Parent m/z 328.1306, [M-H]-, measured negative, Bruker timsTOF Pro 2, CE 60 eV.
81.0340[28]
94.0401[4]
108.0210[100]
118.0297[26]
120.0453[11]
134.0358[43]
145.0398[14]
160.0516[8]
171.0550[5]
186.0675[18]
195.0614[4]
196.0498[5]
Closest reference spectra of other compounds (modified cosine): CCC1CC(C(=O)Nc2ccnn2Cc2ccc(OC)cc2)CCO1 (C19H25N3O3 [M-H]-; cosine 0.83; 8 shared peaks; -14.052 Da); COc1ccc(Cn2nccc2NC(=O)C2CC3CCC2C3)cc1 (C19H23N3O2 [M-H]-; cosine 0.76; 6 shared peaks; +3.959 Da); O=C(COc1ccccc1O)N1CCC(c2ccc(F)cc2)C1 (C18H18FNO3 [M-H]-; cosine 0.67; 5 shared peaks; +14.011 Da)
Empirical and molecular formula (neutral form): C17H19N3O4
Molecular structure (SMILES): COc1ccc(Cn2nccc2NC(=O)C2CCC2C(=O)O)cc1
